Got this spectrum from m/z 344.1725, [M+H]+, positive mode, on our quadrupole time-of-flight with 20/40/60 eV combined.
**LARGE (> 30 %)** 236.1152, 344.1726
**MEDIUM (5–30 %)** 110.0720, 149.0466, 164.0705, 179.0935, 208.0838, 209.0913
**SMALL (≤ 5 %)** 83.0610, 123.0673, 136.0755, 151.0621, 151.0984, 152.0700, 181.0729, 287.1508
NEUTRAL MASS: 343.1644
PRECURSOR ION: C17H22N5O3+
FRAGMENTS: 236.1152 C10H14N5O2+, 208.0838 C8H10N5O2+, 149.0466 C6H5N4O+
FORMULA: C17H21N5O3
RDBE: 10
CLASS: Imidazopyrimidines
GROUPS: aniline nitrogen; benzene ring; imidazole; pyrimidine
SMILES: Cc1cccc(OCCNc2nc3c(c(=O)n(C)c(=O)n3C)n2C)c1
NAME: 1,3,7-trimethyl-8-{[2-(3-methylphenoxy)ethyl]amino}-2,3,6,7-tetrahydro-1H-purine-2,6-dione
